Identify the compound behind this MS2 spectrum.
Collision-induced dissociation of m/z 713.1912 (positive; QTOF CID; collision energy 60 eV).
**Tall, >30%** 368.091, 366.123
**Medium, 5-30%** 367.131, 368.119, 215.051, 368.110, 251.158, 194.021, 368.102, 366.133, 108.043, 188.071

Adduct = [2M+Na]+
Neutral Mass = 345.1013
Precursor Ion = C36H32F2N2NaO10+
Fragments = 368.091 C18H16FNNaO5+, 194.021 C10H5NNaO2+, 188.071 C11H10NO2+, 108.043 C4H7NNaO+
Formula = C18H16FNO5
Rdbe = 11
Groups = carboxylic acid; amide; benzene ring; morpholine; aryl fluoride
Smiles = c1c(F)cccc1Oc1ccc(C(=O)N2CCOCC2C(=O)O)cc1
